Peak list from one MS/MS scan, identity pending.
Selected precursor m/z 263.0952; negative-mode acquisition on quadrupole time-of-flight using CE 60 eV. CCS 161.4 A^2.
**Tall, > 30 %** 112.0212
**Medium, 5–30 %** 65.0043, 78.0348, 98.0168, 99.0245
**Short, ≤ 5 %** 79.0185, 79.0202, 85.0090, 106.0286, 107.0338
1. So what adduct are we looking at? [M-H]-
2. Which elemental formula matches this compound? C12H13FN4O2
3. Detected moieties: amide; pyridine; pyrazole; aryl fluoride
4. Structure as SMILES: n1(C)nc(C)cc1NC(=O)Cn1cc(F)ccc1=O
